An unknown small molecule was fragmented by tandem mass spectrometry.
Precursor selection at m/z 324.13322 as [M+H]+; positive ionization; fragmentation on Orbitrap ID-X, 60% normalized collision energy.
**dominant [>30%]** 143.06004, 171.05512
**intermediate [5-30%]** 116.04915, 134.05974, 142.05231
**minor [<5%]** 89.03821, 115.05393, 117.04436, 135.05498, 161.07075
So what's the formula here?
C18H17N3O3
Tentative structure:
COc1ccc(NC(=O)c2ccc(-n3cccn3)cc2)c(OC)c1
